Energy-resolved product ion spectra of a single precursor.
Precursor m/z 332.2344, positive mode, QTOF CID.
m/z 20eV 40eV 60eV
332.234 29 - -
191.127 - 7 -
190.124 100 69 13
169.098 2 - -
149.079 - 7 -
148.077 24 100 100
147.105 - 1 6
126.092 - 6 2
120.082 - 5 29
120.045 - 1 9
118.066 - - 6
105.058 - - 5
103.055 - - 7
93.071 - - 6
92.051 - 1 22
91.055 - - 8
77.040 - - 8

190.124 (C12H16NO+) rules the low-energy spectrum, and 148.077 (C9H10NO+) rules the high-energy one.
By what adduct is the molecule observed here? [M+H]+. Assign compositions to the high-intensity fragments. 190.124 C12H16NO+; 148.077 C9H10NO+; 120.082 C8H10N+; 92.051 C6H6N+. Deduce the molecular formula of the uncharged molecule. C19H29N3O2. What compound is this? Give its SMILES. C(C(C)NC(=O)c1ccc(N(CC)C(C)C)cc1)N1CCCC1=O.
